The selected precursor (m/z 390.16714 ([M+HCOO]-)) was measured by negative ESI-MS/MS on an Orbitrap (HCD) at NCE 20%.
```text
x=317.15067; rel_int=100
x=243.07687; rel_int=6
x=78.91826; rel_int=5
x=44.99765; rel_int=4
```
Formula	C18H23N3O4
Precursor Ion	C19H24N3O6-
Fragments	317.15067 C17H21N2O4-, 243.07687 C13H11N2O3-, 44.99765 CHO2-
Smiles	CC(C)(C)OC(=O)NC1(C#N)CCN(C(=O)OCc2ccccc2)C1
